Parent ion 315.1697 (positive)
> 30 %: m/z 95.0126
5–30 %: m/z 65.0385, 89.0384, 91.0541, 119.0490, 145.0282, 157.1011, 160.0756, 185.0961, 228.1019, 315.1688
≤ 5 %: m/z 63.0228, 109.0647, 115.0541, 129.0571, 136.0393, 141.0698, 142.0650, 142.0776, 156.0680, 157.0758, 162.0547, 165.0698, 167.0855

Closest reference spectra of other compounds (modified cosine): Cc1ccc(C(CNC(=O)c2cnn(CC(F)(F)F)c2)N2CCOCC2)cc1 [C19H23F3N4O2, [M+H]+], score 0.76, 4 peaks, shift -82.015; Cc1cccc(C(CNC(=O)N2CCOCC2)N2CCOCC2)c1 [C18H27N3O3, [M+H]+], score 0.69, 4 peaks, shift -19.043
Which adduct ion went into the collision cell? [M+H]+
Molecule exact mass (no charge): 314.1630
Proposed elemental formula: C18H22N2O3
Signature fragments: 91.0541 = benzyl/tropylium
Determine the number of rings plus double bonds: 9
Which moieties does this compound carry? amide, tertiary amine, benzene ring, morpholine, furan
Annotated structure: c1coc(C(=O)NCC(c2ccc(C)cc2)N2CCOCC2)c1
Instrument: Orbitrap ID-X, MSn scans merged into one pseudo-MS2
Energy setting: NCE 15/20/30/40/45/60 merged
